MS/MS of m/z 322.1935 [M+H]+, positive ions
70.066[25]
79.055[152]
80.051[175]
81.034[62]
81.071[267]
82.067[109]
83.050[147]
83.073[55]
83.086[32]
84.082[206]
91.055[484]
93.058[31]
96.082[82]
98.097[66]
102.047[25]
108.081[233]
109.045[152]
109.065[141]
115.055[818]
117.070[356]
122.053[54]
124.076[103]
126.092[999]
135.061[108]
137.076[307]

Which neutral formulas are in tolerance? C17H24FN3O2 (+3.0 ppm), C12H22F3N7 (-8.3 ppm), C22H24FN (-9.5 ppm); 19 CHNOPSFCl formulas within 10 ppm. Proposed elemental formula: C17H24FN3O2. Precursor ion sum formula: C17H25FN3O2+. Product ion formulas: 137.076 C9H10F+; 126.092 C7H12NO+; 117.070 C9H9+; 109.065 C7H9O+; 109.045 C7H6F+; 84.082 C5H10N+; 83.050 C5H7O+; 81.071 C6H9+. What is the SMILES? Cc1ccc(C(C)NC(=O)N2CCCC(CC(N)=O)C2)cc1F. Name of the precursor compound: 3-(carbamoylmethyl)-N-[1-(3-fluoro-4-methylphenyl)ethyl]piperidine-1-carboxamide. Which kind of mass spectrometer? Bruker timsTOF Pro 2. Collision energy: 60 eV. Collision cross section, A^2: 176.7.
